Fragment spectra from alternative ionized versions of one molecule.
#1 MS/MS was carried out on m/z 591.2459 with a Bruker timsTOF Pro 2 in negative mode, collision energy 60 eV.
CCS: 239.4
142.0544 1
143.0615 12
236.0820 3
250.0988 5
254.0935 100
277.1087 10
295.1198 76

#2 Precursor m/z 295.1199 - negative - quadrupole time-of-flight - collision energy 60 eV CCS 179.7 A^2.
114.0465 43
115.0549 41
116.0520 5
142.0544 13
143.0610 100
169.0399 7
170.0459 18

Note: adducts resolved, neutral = 296.1266 from 591.2459 as [2M-H]-, 296.1272 from 295.1199 as [M-H]-.
1. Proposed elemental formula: C16H16N4O2
2. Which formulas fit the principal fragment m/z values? from the [M-H]- precursor, 169.0399 C10H5N2O-, 143.0610 C9H7N2-, 142.0544 C9H6N2-
3. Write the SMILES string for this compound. N#CCC1(O)CCN(C(=O)c2c[nH]nc2-c2ccccc2)C1
